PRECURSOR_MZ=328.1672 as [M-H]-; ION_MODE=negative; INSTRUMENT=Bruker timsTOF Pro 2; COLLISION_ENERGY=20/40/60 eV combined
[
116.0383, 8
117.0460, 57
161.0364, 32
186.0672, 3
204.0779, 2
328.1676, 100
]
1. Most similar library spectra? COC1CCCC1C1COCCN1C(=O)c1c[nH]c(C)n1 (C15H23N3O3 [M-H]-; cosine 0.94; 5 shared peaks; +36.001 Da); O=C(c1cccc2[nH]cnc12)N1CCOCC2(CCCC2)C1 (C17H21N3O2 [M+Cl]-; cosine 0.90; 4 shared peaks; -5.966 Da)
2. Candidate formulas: C11H23N9OS (-0.5 ppm), C18H23N3O3 (+1.6 ppm), C15H24FN3O4 (-1.8 ppm), C15H27ClF3NO (+3.5 ppm), C11H28N3O6P (+8.8 ppm); 35 CHNOPSFCl formulas within 10 ppm
3. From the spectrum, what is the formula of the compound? C18H23N3O3
4. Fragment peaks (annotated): 186.0672 C10H8N3O-, 117.0460 C7H5N2-, 116.0383 C7H4N2-
5. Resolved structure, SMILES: COC1CCCC1C1COCCN1C(=O)c1cccc2[nH]cnc12
